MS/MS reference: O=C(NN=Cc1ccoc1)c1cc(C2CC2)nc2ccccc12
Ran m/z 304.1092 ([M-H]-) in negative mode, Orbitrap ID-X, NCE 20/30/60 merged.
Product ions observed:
High (> 30 %) | 304.109 [C18H14N3O2-]
Mid (5–30 %) | 277.098 [C17H13N2O2-], 276.114 [C17H14N3O-], 249.103, 168.081 [C12H10N-], 108.032 [C5H4N2O-], 107.025 [C5H3N2O-], 80.014, 79.030 [C4H3N2-], 65.998, 41.998 [CNO-]
Low (≤ 5 %) | 258.103 [C17H12N3-], 222.092, 92.013 [C5H2NO-], 44.014 [CH2NO-]
